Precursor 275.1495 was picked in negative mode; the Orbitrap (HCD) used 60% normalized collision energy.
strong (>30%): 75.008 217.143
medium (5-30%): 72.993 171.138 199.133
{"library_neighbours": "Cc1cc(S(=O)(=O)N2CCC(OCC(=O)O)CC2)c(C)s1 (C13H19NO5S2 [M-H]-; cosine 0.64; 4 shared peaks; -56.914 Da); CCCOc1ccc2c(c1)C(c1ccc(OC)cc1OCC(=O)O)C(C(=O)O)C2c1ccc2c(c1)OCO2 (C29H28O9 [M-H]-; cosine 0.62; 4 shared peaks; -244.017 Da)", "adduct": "[M-H]-", "formula": "C13H24O6", "smiles": "O=C(O)COCCCCCCCCCOCC(=O)O"}
